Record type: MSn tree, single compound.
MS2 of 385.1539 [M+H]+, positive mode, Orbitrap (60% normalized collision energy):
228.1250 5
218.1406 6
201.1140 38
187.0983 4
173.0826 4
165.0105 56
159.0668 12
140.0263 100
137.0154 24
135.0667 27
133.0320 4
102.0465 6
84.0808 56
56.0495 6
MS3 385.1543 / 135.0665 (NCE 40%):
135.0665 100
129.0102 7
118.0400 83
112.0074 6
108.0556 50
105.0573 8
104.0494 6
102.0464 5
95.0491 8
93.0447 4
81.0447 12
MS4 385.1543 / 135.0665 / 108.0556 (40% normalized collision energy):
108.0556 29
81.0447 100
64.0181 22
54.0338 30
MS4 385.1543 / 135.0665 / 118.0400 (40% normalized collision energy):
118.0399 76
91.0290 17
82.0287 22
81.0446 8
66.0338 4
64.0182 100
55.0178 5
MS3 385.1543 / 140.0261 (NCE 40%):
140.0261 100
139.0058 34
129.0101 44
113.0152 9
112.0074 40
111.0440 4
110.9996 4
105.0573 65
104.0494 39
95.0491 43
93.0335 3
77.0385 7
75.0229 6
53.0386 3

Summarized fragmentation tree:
C19H22ClN6O+, minus C13H15ClN2O gives C6H7N4+, minus CHN gives C5H6N3+
C19H22ClN6O+, minus C13H15ClN2O gives C6H7N4+, minus H3N gives C6H4N3+
C19H22ClN6O+, minus C12H15N5O gives C7H7ClN+
Proposed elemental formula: C19H21ClN6O
What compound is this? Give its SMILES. c1ccc(Cl)cc1NCC(=O)NC1CCCN(c2ncnc3[nH]ccc23)C1
What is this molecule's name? BTK IN-1
